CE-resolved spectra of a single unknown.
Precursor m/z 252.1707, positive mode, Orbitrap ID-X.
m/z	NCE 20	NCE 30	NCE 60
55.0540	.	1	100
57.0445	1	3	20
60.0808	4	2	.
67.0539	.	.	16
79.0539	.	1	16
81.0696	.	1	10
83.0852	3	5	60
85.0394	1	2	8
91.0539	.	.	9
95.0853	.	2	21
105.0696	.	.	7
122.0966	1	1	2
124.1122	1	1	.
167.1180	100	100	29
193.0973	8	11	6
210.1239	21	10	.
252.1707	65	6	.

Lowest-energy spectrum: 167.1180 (C9H15N2O+) on top. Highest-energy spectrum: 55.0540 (C4H7+) on top.
{"adduct": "[M+H]+", "fragments": "210.1239 C10H16N3O2+, 193.0973 C10H13N2O2+, 167.1180 C9H15N2O+, 83.0852 C6H11+, 67.0539 C5H7+, 57.0445 C2H5N2+, 55.0540 C4H7+", "formula": "C13H21N3O2", "smiles": "CC(C)NC(=O)Nc1cc(C2(C)CCCC2)on1"}
